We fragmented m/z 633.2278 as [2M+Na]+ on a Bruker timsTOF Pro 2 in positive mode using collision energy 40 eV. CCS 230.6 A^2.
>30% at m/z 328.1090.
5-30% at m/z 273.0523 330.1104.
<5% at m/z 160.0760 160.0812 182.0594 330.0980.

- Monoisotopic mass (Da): 305.1198
- Provide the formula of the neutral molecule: C15H19N3O2S
- Give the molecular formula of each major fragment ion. 328.1090 C15H19N3NaO2S+
- Substructures: tertiary amine; benzene ring
- What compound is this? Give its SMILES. C1CN(Cc2nc(-c3ccccc3)no2)C(C)(C)CS1=O
